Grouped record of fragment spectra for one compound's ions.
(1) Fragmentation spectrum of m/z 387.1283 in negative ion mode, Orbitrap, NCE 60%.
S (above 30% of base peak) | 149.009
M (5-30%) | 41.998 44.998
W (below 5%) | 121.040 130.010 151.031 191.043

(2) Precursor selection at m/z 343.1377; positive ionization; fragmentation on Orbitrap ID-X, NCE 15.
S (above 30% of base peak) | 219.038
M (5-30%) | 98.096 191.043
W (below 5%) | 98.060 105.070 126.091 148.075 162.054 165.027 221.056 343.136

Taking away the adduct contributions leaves 342.1301 from 387.1283 as [M+HCOO]-; 342.1304 from 343.1377 as [M+H]+.
1. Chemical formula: C15H17F3N4O2
2. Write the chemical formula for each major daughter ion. from the [M+H]+ precursor, 219.038 C8H6F3N2O2+; 191.043 C7H6F3N2O+; 165.027 C5H4F3N2O+; 98.096 C6H12N+
3. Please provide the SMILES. CC(C(=O)NC1(C#N)CCCCC1)n1nc(C(F)(F)F)ccc1=O
